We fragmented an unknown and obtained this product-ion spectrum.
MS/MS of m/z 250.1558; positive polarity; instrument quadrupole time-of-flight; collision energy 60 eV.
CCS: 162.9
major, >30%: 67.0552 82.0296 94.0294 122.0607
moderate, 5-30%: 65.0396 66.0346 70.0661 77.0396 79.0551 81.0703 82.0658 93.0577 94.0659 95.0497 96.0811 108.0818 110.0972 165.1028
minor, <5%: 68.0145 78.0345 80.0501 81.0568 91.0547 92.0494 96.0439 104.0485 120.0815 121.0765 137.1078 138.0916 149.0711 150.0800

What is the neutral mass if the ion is [M+H]+? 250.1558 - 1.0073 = 249.1485 Da.
5 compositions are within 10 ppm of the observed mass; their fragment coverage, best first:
C13H19N3O2 +3.2 ppm, 100%
C8H20ClN7 +6.6 ppm, 50%
C10H20FN3O3 -1.4 ppm, 26%
Evidence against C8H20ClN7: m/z 82.0296 is matched only by C4H4NO+ from C13H19N3O2.
We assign C13H19N3O2, which fits the MS/MS peaks best (+3.2 ppm; RDBE = 6).
Which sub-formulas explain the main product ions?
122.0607 C7H8NO+, loss of C6H12N2O
95.0497 C6H7O+, loss of C7H13N3O
94.0659 C6H8N+, loss of C7H12N2O2
94.0294 C5H4NO+, loss of C8H16N2O
82.0296 C4H4NO+, loss of C9H16N2O
77.0396 C6H5+, loss of C7H15N3O2
70.0661 C4H8N+, loss of C9H12N2O2
67.0552 C5H7+, loss of C8H13N3O2
65.0396 C5H5+, loss of C8H15N3O2
Structural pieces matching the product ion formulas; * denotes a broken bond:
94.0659 *CN1CCC(*)CC1
82.0296 *C(=O)NCC=C
This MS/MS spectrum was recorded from C=CCNC(=O)CN1CCC(c2cnco2)CC1, which has the formula C13H19N3O2.
Positional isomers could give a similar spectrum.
